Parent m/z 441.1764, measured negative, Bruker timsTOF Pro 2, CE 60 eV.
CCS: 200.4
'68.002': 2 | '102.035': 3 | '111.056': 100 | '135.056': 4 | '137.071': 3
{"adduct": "[M+HCOO]-", "formula": "C19H23F3N4O2", "fragments": "135.056 C7H7N2O-; 111.056 C5H7N2O-; 102.035 C7H4N-", "smiles": "CC(C)c1nc(C2(NC(=O)NC(c3ccccc3)C(F)(F)F)CCCC2)no1"}
